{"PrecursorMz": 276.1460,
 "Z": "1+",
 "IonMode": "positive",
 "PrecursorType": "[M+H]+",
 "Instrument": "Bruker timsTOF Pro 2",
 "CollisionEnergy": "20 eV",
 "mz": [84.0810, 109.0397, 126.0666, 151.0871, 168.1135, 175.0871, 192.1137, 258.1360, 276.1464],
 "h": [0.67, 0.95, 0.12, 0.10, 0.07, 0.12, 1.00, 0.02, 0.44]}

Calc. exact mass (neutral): 275.1382
Give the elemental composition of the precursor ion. C13H18N5O2+
What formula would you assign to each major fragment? 192.1137 C10H14N3O+, 175.0871 C10H11N2O+, 168.1135 C8H14N3O+, 151.0871 C8H11N2O+, 126.0666 C5H8N3O+, 109.0397 C5H5N2O+, 84.0810 C5H10N+
Formula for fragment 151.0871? C8H11N2O+
Deduce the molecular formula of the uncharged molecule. C13H17N5O2
What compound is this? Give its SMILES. Cc1c[nH]nc1C(=O)NC1CCCC1Oc1cn[nH]c1
